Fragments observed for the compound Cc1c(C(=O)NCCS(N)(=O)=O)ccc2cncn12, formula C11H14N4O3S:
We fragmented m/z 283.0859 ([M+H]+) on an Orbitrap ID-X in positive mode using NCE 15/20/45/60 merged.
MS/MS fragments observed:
{"mz": 70.028, "i": 7} "C3H4NO+"
{"mz": 79.054, "i": 6}
{"mz": 104.049, "i": 8}
{"mz": 106.065, "i": 5}
{"mz": 119.073, "i": 4}
{"mz": 131.060, "i": 20} "C8H7N2+"
{"mz": 132.068, "i": 4} "C8H8N2+"
{"mz": 145.076, "i": 9}
{"mz": 146.084, "i": 23}
{"mz": 159.055, "i": 8} "C9H7N2O+"
{"mz": 188.082, "i": 9} "C10H10N3O+"
{"mz": 283.086, "i": 100} "C11H15N4O3S+"
